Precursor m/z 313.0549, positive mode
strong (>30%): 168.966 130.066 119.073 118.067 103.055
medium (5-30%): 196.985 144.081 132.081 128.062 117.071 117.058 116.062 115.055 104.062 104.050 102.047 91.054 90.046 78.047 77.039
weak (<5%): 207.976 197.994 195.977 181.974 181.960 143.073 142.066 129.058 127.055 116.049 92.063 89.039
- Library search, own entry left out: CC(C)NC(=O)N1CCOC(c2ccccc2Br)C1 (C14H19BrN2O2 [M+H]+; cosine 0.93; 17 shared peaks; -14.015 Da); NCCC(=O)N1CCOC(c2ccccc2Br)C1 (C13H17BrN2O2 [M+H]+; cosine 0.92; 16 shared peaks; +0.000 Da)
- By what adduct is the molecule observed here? [M+H]+
- Provide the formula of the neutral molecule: C13H17BrN2O2
- List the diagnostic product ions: 91.054 = benzyl/tropylium
- Annotated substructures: urea, benzene ring, morpholine, aryl bromide
- Assigned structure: CCNC(=O)N1CCOC(c2cccc(Br)c2)C1
- Instrument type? Bruker timsTOF Pro 2
- Collision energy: 60 eV
- CCS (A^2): 165.8
